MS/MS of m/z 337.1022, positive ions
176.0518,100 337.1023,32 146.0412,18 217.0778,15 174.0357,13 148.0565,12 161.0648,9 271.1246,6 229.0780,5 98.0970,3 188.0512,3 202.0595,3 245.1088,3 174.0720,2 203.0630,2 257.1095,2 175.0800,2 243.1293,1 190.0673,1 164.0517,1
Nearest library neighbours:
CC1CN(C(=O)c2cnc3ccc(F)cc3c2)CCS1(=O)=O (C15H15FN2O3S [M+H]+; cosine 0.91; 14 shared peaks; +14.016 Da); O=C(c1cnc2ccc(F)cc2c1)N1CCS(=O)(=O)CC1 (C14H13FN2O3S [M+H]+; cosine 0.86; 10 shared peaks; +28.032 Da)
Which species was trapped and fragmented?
[M+H]+
Formulas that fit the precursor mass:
C16H17FN2O3S (+1.6 ppm), C12H16N8S2 (+2.9 ppm), C17H10F2N6 (+4.2 ppm), C10H17ClF4N4O2 (-8.0 ppm), C13H19Cl2FN4O (+8.7 ppm); 93 CHNOPSFCl formulas within 10 ppm
Anyone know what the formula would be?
C16H17FN2O3S
What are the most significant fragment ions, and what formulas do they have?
271.1246 C16H16FN2O+, 229.0780 C13H10FN2O+, 217.0778 C12H10FN2O+, 188.0512 C11H7FNO+, 174.0357 C10H5FNO+, 148.0565 C9H7FN+, 146.0412 C9H5FN+, 98.0970 C6H12N+
Groups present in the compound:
amide, sulfone, benzene ring, pyridine, aryl fluoride
Resolved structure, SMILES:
CC1(C)CN(C(=O)c2cnc3ccc(F)cc3c2)CCS1(=O)=O
Instrument:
Bruker timsTOF Pro 2
Collision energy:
40 eV
CCS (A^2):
179.1
